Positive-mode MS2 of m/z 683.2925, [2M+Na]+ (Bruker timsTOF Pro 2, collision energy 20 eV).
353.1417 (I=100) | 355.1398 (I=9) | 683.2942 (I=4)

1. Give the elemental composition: C17H22N4OS
